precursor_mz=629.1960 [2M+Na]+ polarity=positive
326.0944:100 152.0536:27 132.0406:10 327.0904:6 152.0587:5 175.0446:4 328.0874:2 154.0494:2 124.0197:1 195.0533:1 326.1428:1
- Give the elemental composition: C15H17N3O2S
- Functional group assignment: amide, thiazole
- Any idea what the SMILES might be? O=C(NC1(c2nccs2)CCCC1)c1cc(C2CC2)on1
- Which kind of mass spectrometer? Bruker timsTOF Pro 2
- Energy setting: 60 eV
- Collision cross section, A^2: 255.9
